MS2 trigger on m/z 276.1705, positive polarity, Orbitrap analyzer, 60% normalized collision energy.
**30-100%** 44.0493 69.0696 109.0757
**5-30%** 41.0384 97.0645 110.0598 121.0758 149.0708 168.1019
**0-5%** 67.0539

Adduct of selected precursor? [M+H]+
Which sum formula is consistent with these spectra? C15H21N3O2
Resolved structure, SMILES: Cc1ccnc(NC(=O)CN(C)C(=O)C2CCCC2)c1
